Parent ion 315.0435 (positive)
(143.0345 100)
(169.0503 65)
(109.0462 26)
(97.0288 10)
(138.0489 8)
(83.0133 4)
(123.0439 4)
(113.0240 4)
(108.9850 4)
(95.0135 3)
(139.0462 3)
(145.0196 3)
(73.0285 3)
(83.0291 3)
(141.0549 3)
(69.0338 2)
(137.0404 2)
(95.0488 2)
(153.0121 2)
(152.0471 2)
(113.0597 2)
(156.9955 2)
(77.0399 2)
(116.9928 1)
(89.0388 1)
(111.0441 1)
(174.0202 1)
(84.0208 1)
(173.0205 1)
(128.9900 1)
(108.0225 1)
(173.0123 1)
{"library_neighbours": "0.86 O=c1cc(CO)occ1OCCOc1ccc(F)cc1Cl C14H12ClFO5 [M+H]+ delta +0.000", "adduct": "[M+H]+", "neutral_mass": "314.0357", "formula": "C14H12ClFO5", "precursor_ion": "C14H13ClFO5+", "diagnostic_ions": "109.0462 = fluorobenzyl", "groups": "alcohol; benzene ring; aryl fluoride; aryl chloride", "smiles": "O=c1cc(CO)occ1OCCOc1ccc(Cl)c(F)c1", "instrument": "Bruker timsTOF Pro 2", "collision_energy": "40 eV", "ccs": "169.1"}
